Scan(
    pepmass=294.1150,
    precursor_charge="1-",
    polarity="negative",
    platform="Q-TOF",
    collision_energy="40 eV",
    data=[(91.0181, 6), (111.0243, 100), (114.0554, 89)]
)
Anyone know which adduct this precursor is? [M-H]-
Anyone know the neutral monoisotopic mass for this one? 295.1220
What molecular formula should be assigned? C15H18FNO4
Which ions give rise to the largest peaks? 114.0554 C5H8NO2-; 91.0181 C6H3O-
What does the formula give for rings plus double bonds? 7
What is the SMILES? O=C(O)C1CCCN1C(=O)CCCOc1ccccc1F
What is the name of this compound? 1-[4-(2-fluorophenoxy)butanoyl]pyrrolidine-2-carboxylic acid
